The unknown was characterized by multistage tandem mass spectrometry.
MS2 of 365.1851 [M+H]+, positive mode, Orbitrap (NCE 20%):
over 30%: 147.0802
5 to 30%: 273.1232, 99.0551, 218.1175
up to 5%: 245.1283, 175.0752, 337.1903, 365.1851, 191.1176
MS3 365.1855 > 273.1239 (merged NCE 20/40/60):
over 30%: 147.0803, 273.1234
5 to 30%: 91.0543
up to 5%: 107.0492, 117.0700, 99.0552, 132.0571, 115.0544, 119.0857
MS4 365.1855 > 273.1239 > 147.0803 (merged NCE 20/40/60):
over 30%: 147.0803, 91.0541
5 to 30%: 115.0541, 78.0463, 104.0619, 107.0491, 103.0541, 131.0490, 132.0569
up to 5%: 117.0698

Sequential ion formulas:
C22H25N2O3+ -(C7H8)-> C15H17N2O3+ -(C5H6N2O2)-> C10H11O+
FORMULA: C22H24N2O3
SMILES: COc1ccc2c(c1)C(C(=O)N1CCNC(=O)C1c1ccccc1C)CC2
NAME: 4-(6-methoxy-2,3-dihydro-1H-indene-1-carbonyl)-3-(2-methylphenyl)piperazin-2-one
